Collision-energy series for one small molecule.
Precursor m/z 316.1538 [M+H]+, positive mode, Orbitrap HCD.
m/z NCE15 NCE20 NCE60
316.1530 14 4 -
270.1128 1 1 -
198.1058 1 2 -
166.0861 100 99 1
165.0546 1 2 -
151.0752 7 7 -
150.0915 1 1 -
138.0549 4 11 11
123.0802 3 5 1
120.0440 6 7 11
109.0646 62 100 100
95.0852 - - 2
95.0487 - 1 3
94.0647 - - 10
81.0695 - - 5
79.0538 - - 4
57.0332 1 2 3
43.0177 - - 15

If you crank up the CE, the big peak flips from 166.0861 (C9H12NO2+) to 109.0646 (C7H9O+).
fragments	166.0861 C9H12NO2+, 138.0549 C7H8NO2+, 120.0440 C7H6NO+, 109.0646 C7H9O+, 94.0647 C6H8N+, 43.0177 C2H3O+
formula	C18H21NO4
smiles	CCOC(=O)c1ccc(NC(=O)CCc2ccc(CC)o2)cc1
